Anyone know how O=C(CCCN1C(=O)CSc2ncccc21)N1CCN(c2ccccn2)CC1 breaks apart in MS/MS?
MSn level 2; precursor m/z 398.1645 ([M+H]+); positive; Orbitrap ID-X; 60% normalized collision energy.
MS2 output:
(121.0760 42), (131.0603 5), (132.0682 4), (147.0917 49), (148.0870 11), (164.0404 5), (164.1184 9), (165.0482 7), (179.0639 100), (193.0431 7), (207.0589 40), (235.0540 4)
